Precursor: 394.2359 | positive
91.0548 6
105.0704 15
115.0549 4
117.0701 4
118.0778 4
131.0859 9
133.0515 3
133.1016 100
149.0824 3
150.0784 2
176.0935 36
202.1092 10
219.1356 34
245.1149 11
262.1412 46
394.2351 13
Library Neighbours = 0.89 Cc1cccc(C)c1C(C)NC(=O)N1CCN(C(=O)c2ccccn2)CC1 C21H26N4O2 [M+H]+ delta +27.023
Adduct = [M+H]+
Neutral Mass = 393.2277
Formula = C21H27N7O
Diagnostic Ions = 91.0548 = benzyl/tropylium
Smiles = Cc1cc(C)cc(C(C)NC(=O)N2CCN(c3ncnc4c3cnn4C)CC2)c1
Instrument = Bruker timsTOF Pro 2
Collision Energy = stepped 20/40/60 eV
Ccs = 184.9
